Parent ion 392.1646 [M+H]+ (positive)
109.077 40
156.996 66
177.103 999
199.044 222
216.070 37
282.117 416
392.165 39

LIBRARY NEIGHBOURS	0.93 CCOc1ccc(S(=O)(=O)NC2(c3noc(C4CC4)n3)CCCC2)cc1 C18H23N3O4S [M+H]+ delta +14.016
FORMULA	C19H25N3O4S
PRECURSOR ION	C19H26N3O4S+
FRAGMENTS	282.117 C14H20NO3S+; 199.044 C9H11O3S+; 177.103 C10H13N2O+
GROUPS	sulfonamide, benzene ring
SMILES	C1(c2nc(C3(NS(=O)(=O)c4ccc(OC(C)C)cc4)CCCC3)no2)CC1
INSTRUMENT	Bruker timsTOF Pro 2
COLLISION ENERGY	20 eV
CCS	196.8
